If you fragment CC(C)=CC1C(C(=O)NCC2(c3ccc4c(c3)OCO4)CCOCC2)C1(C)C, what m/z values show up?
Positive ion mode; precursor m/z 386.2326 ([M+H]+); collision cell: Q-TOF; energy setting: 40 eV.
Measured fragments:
Abundant: 123.1174,81.0706 | Less abundant: 201.0917,151.1124,109.1017,109.0654,95.0861,79.0549
